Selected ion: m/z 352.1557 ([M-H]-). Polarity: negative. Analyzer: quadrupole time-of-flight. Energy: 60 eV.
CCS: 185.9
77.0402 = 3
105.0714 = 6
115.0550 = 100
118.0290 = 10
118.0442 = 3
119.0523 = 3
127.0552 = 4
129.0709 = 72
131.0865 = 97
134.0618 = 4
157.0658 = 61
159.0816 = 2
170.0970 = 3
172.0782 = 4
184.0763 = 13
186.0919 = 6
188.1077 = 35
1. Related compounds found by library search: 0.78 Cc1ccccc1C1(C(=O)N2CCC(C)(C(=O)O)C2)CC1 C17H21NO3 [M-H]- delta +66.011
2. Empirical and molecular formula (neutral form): C21H23NO4
3. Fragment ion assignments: 188.1077 C12H14NO-; 157.0658 C11H9O-; 131.0865 C10H11-; 129.0709 C10H9-; 115.0550 C9H7-
4. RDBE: 11
5. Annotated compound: rac-2-[4-({N-methyl-1-[(1R,2R)-2-(2-methylphenyl)cyclopropyl]formamido}methyl)phenoxy]acetic acid
6. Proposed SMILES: Cc1ccccc1C1CC1C(=O)N(C)Cc1ccc(OCC(=O)O)cc1
